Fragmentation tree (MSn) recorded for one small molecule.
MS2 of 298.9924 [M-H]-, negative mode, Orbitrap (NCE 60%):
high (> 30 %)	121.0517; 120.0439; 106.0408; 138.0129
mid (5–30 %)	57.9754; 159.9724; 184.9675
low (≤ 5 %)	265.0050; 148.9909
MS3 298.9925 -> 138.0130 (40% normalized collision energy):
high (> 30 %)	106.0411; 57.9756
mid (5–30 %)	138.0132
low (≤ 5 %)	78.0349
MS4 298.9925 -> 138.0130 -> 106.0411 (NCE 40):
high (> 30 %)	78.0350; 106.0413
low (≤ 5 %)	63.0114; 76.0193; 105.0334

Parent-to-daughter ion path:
C11H9Cl2N4S- -(C6H5Cl2N)-> C5H4N3S- -(S)-> C5H4N3-
Formula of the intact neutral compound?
C11H10Cl2N4S
Candidate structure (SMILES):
Cc1cc2n(n1)SC(Nc1cc(Cl)ccc1Cl)N2
Which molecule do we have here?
N-(2,5-dichlorophenyl)-6-methyl-1,2-dihydropyrazolo[1,5-b][1,2,4]thiadiazol-2-amine
